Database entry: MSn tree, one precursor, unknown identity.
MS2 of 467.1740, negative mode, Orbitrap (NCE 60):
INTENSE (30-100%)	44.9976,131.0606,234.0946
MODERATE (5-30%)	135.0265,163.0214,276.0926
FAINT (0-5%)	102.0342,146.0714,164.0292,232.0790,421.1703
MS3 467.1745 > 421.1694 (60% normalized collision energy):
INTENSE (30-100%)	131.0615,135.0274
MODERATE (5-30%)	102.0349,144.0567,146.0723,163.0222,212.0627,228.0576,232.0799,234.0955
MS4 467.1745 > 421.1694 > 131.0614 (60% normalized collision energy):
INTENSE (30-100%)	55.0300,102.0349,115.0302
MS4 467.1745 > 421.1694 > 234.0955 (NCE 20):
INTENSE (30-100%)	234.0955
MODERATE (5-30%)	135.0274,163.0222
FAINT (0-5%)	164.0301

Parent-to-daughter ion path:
C24H27N4O4S- -(CH2O2)-> C23H25N4O2S- -(C15H18N2O2S)-> C8H7N2-
C24H27N4O4S- -(CH2O2)-> C23H25N4O2S- -(C10H9N3O)-> C13H16NOS-
1. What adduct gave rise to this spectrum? [M+HCOO]-
2. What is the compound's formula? C23H26N4O2S
3. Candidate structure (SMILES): c1c(C(=O)N2CCCC2)sc2c1CC(C(=O)NCc1nc3ccccc3n1C)CC2
